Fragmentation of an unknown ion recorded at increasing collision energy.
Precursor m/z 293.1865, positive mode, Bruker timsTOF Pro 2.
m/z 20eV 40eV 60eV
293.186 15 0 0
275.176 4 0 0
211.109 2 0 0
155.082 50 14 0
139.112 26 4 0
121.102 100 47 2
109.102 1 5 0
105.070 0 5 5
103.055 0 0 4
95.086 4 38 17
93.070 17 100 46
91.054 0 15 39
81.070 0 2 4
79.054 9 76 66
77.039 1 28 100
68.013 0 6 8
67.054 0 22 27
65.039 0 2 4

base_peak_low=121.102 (C9H13+); base_peak_high=77.039 (C6H5+)
Q: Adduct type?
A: [M+H]+
Q: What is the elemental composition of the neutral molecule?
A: C16H24N2O3
Q: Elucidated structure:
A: c1(C(=O)NC2CCOC23CCCCC3)cc(C(C)C)no1
